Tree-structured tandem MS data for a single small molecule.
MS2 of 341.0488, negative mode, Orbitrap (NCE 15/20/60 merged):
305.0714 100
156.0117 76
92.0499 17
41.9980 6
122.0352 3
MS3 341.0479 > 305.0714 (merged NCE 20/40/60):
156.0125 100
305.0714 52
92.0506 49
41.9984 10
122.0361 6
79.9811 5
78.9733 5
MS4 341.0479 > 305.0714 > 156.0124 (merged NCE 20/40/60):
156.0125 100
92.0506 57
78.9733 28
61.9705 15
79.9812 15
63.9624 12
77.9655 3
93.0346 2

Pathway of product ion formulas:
C13H14ClN4O3S- -(ClH)-> C13H13N4O3S- -(C7H7N3O)-> C6H6NO2S-
What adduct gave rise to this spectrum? [M+Cl]-
Elemental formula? C13H14N4O3S
Any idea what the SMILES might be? O=C(NCCNS(=O)(=O)c1ccccc1)c1cnccn1
